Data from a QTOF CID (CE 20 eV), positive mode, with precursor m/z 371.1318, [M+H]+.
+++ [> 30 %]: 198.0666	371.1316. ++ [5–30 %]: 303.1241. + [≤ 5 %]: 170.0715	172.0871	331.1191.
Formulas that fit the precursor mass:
C19H16F2N4O2 (+1.1 ppm), C17H21F2N2O3P (-3.4 ppm), C13H24ClF5N2S (-6.4 ppm), C11H17F3N6O5 (+8.8 ppm); 117 CHNOPSFCl formulas within 10 ppm
Anyone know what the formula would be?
C19H16F2N4O2
Determine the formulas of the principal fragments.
303.1241 C18H15N4O+, 198.0666 C11H8N3O+
Translate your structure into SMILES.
Cc1cc(NC(=O)c2cccc(Nc3ncccn3)c2)ccc1OC(F)F
Annotated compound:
N-[4-(difluoromethoxy)-3-methylphenyl]-3-[(pyrimidin-2-yl)amino]benzamide
